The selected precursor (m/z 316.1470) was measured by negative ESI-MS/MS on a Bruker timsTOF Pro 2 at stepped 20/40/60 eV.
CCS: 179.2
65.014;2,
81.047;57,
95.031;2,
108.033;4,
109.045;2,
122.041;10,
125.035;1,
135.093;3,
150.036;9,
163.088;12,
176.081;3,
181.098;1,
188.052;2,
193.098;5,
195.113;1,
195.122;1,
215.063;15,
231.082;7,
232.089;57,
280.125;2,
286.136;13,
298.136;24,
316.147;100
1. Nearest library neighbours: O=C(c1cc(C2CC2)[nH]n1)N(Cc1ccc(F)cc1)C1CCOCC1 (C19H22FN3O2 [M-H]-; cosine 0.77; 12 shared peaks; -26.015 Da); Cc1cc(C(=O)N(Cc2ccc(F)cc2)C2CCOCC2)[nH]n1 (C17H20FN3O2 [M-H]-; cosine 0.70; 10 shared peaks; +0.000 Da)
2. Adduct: [M-H]-
3. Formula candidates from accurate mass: C17H20FN3O2 (+1.0 ppm), C10H20FN9S (-1.1 ppm), C9H25ClFN7S (-6.9 ppm); 29 CHNOPSFCl formulas within 10 ppm
4. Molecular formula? C17H20FN3O2
5. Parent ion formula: C17H19FN3O2-
6. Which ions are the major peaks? 298.136 C17H17FN3O-; 286.136 C16H17FN3O-; 232.089 C12H11FN3O-; 215.063 C12H8FN2O-; 193.098 C10H13N2O2-; 163.088 C9H11N2O-; 150.036 C8H5FNO-; 122.041 C7H5FN-
7. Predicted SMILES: c1cc(F)cc(CN(CC2CCCO2)C(=O)c2cc(C)n[nH]2)c1
